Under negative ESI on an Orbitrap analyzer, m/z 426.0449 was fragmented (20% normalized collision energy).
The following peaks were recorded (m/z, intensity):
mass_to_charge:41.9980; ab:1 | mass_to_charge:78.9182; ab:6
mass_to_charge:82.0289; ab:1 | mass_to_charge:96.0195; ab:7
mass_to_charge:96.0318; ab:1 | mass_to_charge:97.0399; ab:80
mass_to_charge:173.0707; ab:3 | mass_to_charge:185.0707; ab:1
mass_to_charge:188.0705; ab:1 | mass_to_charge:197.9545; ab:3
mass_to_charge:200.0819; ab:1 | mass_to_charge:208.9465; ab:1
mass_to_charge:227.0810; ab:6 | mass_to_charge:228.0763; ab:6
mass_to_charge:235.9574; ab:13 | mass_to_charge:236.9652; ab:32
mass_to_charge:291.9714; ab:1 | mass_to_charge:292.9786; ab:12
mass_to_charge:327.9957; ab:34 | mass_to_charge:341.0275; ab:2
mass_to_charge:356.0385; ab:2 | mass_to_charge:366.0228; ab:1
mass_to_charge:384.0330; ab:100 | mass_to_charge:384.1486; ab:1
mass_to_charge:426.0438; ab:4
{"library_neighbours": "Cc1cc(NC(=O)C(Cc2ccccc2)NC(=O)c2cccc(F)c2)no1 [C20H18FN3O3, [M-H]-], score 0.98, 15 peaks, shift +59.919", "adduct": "[M-H]-", "formula": "C20H18BrN3O3", "fragments": "384.0330 C18H15BrN3O2-, 327.9957 C16H11BrNO2-, 97.0399 C4H5N2O-", "smiles": "Cc1cc(NC(=O)C(Cc2ccccc2)NC(=O)c2cccc(Br)c2)no1"}
